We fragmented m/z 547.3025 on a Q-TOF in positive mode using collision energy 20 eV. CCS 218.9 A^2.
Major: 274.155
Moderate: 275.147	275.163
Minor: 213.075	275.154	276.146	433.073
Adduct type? [2M+H]+
exact_mass_neutral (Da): 273.1477
What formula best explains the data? C15H19N3O2
RDB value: 8
